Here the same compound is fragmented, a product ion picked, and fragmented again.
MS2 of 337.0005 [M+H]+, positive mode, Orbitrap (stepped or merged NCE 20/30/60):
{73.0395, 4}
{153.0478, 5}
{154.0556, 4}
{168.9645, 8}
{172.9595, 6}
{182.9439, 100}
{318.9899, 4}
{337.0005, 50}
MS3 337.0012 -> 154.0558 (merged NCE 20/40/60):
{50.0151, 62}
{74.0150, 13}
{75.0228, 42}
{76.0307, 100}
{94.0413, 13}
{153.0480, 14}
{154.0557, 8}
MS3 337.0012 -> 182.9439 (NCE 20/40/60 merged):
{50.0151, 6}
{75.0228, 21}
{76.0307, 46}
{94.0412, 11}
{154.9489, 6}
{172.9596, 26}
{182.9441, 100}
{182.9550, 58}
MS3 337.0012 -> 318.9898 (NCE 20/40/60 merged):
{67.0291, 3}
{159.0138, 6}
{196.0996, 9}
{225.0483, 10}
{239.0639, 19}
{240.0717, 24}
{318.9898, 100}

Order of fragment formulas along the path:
C14H14BrN2OS+ -(C7H4BrO)-> C7H10N2S+
C14H14BrN2OS+ -(C7H10N2S)-> C7H4BrO+
C14H14BrN2OS+ -(H2O)-> C14H12BrN2S+
1. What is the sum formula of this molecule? C14H13BrN2OS
2. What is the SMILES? Cc1cc(C)nc(SCC(=O)c2ccc(Br)cc2)n1
3. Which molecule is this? 1-(4-Bromophenyl)-2-[(4,6-dimethylpyrimidin-2-yl)thio]ethanone
